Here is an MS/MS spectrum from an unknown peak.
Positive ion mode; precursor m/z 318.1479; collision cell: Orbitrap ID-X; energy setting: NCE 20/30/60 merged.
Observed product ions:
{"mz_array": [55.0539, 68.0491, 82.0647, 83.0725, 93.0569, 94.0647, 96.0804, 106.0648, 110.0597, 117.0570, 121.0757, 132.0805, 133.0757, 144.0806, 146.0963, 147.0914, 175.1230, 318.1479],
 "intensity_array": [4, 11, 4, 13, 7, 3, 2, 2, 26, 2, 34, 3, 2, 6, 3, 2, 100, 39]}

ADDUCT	[M+H]+
FORMULA	C16H20ClN5
SMILES	CN(c1ncc(Cl)cn1)C1CCN(Cc2ccccn2)CC1
